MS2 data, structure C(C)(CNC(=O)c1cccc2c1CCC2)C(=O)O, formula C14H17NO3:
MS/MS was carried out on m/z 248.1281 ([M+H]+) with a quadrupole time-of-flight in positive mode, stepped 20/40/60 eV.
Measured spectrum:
**INTENSE (over 30%)** 145.065 [C10H9O+] 115.055 [C9H7+] 117.070 [C9H9+]
**MODERATE (5 to 30%)** 91.055 [C7H7+]
**FAINT (up to 5%)** 230.118 [C14H16NO2+]
